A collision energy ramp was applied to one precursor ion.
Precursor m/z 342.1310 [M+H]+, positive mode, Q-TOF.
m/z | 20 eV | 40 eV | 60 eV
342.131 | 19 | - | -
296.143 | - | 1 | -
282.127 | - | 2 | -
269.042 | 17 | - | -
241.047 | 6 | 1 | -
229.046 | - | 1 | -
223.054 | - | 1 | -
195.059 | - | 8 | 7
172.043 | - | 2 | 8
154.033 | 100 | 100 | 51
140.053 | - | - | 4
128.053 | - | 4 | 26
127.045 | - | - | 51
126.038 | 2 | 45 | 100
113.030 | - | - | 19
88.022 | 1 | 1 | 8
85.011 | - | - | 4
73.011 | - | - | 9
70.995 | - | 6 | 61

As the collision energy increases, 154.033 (C7H8NOS+) gives way to 126.038 (C6H8NS+) as the dominant ion.
Which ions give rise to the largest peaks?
269.042 C11H13N2O2S2+; 154.033 C7H8NOS+; 128.053 C6H10NS+; 127.045 C6H9NS+; 126.038 C6H8NS+; 113.030 C5H7NS+; 70.995 C3H3S+
Formula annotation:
C15H23N3O2S2
Structure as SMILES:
CCc1nc(C)c(C(=O)N2CSCC2C(=O)NC(C)CC)s1
